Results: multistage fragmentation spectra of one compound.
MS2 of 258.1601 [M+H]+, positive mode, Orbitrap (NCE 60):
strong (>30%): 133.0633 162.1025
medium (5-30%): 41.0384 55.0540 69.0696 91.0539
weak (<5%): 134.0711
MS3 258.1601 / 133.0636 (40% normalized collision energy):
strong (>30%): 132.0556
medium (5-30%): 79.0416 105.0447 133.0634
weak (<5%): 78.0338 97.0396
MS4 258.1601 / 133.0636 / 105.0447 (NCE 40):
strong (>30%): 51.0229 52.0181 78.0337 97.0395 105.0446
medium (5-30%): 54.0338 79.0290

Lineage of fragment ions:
C15H20N3O+, minus C8H13O gives C7H7N3+, minus CH2N gives C6H5N2+
1. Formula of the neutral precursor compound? C15H19N3O
2. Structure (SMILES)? c12cnccc1N(C(=O)C(C)C1CC1)C1CCN2C1
